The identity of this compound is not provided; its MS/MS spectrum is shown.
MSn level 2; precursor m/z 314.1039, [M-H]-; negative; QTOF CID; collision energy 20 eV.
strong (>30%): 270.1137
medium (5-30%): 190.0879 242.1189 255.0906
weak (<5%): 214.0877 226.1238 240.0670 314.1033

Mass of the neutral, [M-H]- basis: 314.1039 + 1.0073 = 315.1112 Da
Considering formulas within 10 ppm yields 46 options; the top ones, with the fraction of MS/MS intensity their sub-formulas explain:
C9H19ClFN5O4 +0.7 ppm, 100%
C17H17NO5 +1.6 ppm, 100%
C11H18N5O4P +4.9 ppm, 100%
Tied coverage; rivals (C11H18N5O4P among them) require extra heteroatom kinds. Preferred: C17H17NO5, +1.6 ppm, RDBE 10.
Major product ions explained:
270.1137 C16H16NO3-, loss of carbon dioxide (CO2)
255.0906 C15H13NO3-, loss of C2H3O2
242.1189 C15H16NO2-, loss of C2O3
226.1238 C15H16NO-, loss of C2O4
190.0879 C11H12NO2-, loss of C6H4O3
Rough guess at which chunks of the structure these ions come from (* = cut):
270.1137 *c1ccc(CNC(=O)c2ccc3c(c2)OC(C)(C)C3)o1
190.0879 *NC(=O)c1ccc2c(c1)OC(C)(C)C2
Final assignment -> 5-{[(2,2-dimethyl-2,3-dihydro-1-benzofuran-6-yl)formamido]methyl}furan-2-carboxylic acid, C17H17NO5, c12ccc(C(=O)NCc3ccc(C(=O)O)o3)cc1OC(C)(C)C2
